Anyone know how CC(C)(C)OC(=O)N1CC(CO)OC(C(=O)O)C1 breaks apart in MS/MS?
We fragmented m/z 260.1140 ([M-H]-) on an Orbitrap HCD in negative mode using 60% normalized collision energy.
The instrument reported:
STRONG (over 30%):
41.003 [C2HO-] / 41.998 [CNO-] / 43.018 [C2H3O-]
MEDIUM (5 to 30%):
44.014 [CH2NO-] / 52.019 [C3H2N-] / 57.034 [C3H5O-] / 73.065 [C4H9O-] / 160.061
